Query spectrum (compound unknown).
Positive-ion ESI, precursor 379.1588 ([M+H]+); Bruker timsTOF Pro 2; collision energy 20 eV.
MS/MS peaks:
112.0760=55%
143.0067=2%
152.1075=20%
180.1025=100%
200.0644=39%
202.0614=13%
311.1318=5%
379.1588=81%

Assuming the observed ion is [M+H]+, M is 379.1588 - 1.0073 = 378.1515 Da.
Taking C20H24ClFN2O2 from the 107 candidates at 10 ppm (+1.3 ppm error, RDBE 9).
MS2 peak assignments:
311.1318 C16H21ClFN2O+, loss of C4H4O
200.0644 C10H12ClFN+, loss of C10H13NO2
180.1025 C10H14NO2+, loss of C10H11ClFN
152.1075 C9H14NO+, loss of C11H11ClFNO
112.0760 C6H10NO+, loss of C14H15ClFNO
Bond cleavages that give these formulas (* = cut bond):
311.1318 *N1CCC(C(=O)N(Cc2c(F)cccc2Cl)C2CC2)CC1
200.0644 *N(Cc1c(F)cccc1Cl)C1CC1
180.1025 *C(=O)C1CCN(C(=O)C2CC2)CC1
152.1075 *C1CCN(C(=O)C2CC2)CC1
All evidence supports C20H24ClFN2O2 with the connectivity O=C(C1CC1)N1CCC(C(=O)N(Cc2c(F)cccc2Cl)C2CC2)CC1.
